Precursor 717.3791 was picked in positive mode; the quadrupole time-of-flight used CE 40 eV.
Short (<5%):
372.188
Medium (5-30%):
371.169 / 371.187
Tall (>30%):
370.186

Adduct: [2M+Na]+
Neutral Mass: 347.1957
Formula: C17H25N5O3
